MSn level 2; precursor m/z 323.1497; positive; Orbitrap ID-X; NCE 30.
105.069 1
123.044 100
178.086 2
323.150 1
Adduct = [M+H]+
Formula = C18H18N4O2
Smiles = Cc1cc(C(=O)N2CC(n3cc(-c4ccccc4)nn3)C2)c(C)o1
